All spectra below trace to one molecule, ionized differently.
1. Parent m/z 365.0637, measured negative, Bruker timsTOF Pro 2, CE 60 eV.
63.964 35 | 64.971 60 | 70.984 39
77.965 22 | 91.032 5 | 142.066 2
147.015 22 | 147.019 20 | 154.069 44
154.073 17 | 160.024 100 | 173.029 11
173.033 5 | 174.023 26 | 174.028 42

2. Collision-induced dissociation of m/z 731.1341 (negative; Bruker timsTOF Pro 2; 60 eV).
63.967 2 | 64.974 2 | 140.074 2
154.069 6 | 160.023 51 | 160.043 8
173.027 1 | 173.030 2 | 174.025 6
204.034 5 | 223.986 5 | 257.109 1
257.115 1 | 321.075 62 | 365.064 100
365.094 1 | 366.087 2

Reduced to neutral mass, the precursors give 366.0710 from 365.0637 as [M-H]-, 366.0707 from 731.1341 as [2M-H]-.
FORMULA: C16H18N2O4S2
FRAGMENTS: from the [M-H]- precursor, 174.023 C6H8NO3S-, 160.024 C9H6NS-, 70.984 C2HNS-, 64.971 HO2S-, 63.964 O2S-
SMILES: O=C(O)CC1CCCN(S(=O)(=O)c2csc(-c3ccccc3)n2)C1
